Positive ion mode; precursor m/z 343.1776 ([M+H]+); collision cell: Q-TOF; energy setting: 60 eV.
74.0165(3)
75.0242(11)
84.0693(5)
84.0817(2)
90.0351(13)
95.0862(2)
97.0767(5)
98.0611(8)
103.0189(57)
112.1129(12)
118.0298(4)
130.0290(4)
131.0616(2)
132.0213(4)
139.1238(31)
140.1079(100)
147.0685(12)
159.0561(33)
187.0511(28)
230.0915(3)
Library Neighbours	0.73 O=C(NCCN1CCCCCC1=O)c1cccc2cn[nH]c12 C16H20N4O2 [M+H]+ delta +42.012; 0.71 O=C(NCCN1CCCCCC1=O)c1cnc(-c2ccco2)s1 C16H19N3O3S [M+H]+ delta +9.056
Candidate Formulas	C10H24ClFN8O2 (+2.5 ppm), C18H22N4O3 (+3.3 ppm), C23H22N2O (-8.4 ppm); 47 CHNOPSFCl formulas within 10 ppm
Formula	C18H22N4O3
Fragments	187.0511 C10H7N2O2+, 159.0561 C9H7N2O+, 140.1079 C8H14NO+, 139.1238 C8H15N2+, 112.1129 C7H14N+, 103.0189 C7H3O+, 90.0351 C6H4N+, 75.0242 C6H3+
Smiles	Cc1noc(-c2ccc(C(=O)NCCN3CCCCCC3=O)cc2)n1
